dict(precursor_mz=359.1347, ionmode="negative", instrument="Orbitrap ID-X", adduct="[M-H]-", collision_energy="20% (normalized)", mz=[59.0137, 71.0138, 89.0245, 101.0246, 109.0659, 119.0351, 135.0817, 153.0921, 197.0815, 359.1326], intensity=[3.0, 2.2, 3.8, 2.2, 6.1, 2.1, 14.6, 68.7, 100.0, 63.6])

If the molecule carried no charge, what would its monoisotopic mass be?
360.1420
What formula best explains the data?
C16H24O9
Detected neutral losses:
C6H10O5 (an anhydrohexose) to 197.0815
Characteristic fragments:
59.0137 = acetate or sugar cross-ring ion
Rings/DBs:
5
Please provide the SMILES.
CC1CCC2C(C(=O)O)=COC(OC3OC(CO)C(O)C(O)C3O)C12
